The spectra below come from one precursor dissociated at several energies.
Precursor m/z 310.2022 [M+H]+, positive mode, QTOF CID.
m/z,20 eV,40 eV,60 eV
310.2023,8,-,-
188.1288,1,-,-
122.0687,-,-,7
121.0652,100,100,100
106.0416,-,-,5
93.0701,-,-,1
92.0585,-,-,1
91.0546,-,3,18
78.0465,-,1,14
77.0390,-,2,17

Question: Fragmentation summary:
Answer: 121.0652 C8H9O+, 91.0546 C7H7+, 78.0465 C6H6+, 77.0390 C6H5+
Question: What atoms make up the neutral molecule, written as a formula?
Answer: C17H27NO4
Question: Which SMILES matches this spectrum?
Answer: COc1ccc(COCC(O)CN2CC(C)OCC2C)cc1
Question: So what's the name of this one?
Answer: 1-(2,5-dimethylmorpholin-4-yl)-3-[(4-methoxyphenyl)methoxy]propan-2-ol
